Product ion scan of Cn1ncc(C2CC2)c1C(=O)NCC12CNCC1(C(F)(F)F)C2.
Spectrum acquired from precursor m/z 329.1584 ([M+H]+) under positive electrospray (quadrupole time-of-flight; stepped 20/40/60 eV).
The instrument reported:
5 to 30% at m/z 80.0499; 93.0521; 94.0655; 105.0451; 144.0623; 162.0529; 166.0980.
over 30% at m/z 121.0765; 149.0713; 164.0687; 329.1590.
Collision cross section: 171.7
